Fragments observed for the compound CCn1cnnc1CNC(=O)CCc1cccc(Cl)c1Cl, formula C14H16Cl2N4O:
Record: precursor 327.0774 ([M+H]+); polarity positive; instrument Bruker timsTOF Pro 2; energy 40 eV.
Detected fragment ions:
[172.993 16.3]|[137.016 7.7]|[127.098 81.8]|[110.072 39.5]|[99.067 11.3]|[98.072 100.0]|[70.040 14.8]
